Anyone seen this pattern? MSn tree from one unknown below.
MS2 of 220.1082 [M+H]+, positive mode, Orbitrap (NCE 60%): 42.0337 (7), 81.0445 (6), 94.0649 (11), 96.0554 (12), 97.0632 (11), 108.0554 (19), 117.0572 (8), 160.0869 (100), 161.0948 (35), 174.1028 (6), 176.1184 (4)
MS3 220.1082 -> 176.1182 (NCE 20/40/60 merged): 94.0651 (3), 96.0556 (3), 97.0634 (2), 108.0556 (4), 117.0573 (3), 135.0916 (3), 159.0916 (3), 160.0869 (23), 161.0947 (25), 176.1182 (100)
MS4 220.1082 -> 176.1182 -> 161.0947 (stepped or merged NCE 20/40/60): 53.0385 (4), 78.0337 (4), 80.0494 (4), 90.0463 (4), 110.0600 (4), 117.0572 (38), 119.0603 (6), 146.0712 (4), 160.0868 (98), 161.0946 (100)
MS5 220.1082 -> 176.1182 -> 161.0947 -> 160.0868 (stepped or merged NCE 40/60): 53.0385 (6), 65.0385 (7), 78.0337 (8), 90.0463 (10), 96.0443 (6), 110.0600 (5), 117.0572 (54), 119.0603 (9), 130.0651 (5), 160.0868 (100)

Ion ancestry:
C11H14N3O2+ -(CO2)-> C10H14N3+ -(CH3)-> C9H11N3+ -(H)-> C9H10N3+
1. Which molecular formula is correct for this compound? C11H13N3O2
2. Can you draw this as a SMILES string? Cc1cc(C(=O)O)c(C)n1-c1ccn(C)n1
